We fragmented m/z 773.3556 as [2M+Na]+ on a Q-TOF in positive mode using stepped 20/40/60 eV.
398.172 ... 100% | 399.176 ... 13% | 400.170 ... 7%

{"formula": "C19H26ClN5O"}
